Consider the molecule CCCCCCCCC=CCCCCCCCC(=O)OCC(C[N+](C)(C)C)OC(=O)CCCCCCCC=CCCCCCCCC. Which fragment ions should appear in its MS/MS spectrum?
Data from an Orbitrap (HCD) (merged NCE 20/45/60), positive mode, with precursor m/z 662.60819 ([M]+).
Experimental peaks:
55.05398   76; 67.05388   57; 69.06952   93; 81.06954   78; 83.08512   62;
93.06964   36; 95.08517   100; 97.10067   36; 109.10099   49; 121.10067   39;
135.11662   48
